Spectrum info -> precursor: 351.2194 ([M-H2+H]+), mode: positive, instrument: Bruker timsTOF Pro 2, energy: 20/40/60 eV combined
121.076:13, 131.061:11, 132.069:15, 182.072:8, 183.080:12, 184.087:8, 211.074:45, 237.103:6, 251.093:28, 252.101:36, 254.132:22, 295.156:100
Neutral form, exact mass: 352.2263
MolecularFormula: C21H28N4O
Anyone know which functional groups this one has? amide, aniline nitrogen, benzene ring, pyrimidine
SMILES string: Cc1ncc(C(=O)N2CCN(C(C)(C)C)c3ccccc32)c(C(C)C)n1
